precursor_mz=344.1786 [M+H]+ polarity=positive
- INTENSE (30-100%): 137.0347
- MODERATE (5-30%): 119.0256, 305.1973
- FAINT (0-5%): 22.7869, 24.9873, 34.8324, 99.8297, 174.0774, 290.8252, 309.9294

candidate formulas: C16H23F2N3O3 (+1.7 ppm), C11H27ClFN7S (-2.3 ppm), C10H25N5O8 (+2.9 ppm), C12H19F2N9O (+9.5 ppm), C14H31FNO3PS (-9.6 ppm); 43 CHNOPSFCl formulas within 10 ppm
formula: C16H23F2N3O3
smiles: CC(C)CC1(CO)CCCN1C(=O)Nc1ccc(OC(F)F)nc1
instrument: Bruker timsTOF Pro 2
collision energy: 60 eV
ccs: 181.8
